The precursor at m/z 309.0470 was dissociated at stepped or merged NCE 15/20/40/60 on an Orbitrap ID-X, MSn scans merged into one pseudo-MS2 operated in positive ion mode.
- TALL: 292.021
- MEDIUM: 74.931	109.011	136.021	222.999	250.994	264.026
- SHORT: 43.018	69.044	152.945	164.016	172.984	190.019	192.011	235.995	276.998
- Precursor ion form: [M+H]+
- Determine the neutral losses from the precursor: H3N (ammonia) to 292.021; CH3NO (formamide (or NH3 + CO)) to 264.026
- Empirical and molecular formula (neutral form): C12H12N4O2S2
- SMILES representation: Cc1nnc(SCC(=O)Nc2oc(C)c(C)c2C#N)s1
